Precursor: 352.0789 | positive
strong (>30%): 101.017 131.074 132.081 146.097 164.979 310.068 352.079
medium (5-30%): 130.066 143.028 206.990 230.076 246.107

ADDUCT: [M+H]+
NEUTRAL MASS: 351.0711
FORMULA: C15H17N3O3S2
PRECURSOR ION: C15H18N3O3S2+
FRAGMENTS: 146.097 C10H12N+, 132.081 C9H10N+, 131.074 C9H9N+
RDBE: 9
GROUPS: amide, aniline nitrogen, sulfonamide, benzene ring, thiazole
SMILES: CC(=O)Nc1ncc(S(=O)(=O)N2c3ccccc3CC2(C)C)s1
NAME: N-{5-[(2,2-dimethyl-2,3-dihydro-1H-indol-1-yl)sulfonyl]-1,3-thiazol-2-yl}acetamide
INSTRUMENT: Bruker timsTOF Pro 2
COLLISION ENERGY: 20/40/60 eV combined
CCS: 179.8
